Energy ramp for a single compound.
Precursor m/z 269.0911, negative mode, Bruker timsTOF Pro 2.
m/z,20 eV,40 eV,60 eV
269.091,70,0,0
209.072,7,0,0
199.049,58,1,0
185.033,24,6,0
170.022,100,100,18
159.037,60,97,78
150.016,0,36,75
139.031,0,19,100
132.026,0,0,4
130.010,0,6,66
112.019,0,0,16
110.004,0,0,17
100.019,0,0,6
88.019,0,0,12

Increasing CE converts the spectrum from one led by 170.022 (C8H3F3N-) to one led by 139.031 (C9H3N2-).
Adduct	[M-H]-
Formula	C13H13F3N2O
Smiles	N#Cc1ccc(C(F)(F)F)c(NCC(O)C2CC2)c1
